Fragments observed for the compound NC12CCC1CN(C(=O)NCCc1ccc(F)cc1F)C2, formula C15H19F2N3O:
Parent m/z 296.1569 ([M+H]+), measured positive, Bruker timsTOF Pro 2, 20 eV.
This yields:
# over 30%
96.0809 [C6H10N+]	97.0400 [C4H5N2O+]	113.1077 [C6H13N2+]	139.0873 [C7H11N2O+]	296.1571 [C15H20F2N3O+]
# 5 to 30%
79.0547 [C6H7+]	158.0780 [C8H10F2N+]	279.1304 [C15H17F2N2O+]
# up to 5%
85.0399 [C3H5N2O+]	94.0654 [C6H8N+]	111.0918 [C6H11N2+]	141.0517 [C8H7F2+]
